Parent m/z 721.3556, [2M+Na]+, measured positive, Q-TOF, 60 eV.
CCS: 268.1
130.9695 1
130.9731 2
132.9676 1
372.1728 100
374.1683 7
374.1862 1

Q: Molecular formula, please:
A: C18H27N3O2S
